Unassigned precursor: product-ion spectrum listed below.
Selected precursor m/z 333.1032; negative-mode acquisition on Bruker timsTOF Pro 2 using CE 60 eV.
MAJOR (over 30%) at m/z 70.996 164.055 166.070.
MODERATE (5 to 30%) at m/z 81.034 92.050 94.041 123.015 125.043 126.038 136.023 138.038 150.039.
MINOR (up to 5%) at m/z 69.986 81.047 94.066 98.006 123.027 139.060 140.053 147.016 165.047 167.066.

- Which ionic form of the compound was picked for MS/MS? [M-H]-
- Composition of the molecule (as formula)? C15H18N4O3S
- Report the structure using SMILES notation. O=C(O)Cn1ccc(NC(=O)Cc2csc(C3CCCC3)n2)n1
